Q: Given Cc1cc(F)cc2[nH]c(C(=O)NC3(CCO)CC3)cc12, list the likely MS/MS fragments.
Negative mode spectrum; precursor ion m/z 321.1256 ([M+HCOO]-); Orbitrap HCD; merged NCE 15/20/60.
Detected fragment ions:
strong (>30%): 148.0562 [C9H7FN-] 275.1198 [C15H16FN2O2-]
medium (5-30%): 245.1090 [C14H14FN2O-]
weak (<5%): 41.9981 [CNO-]
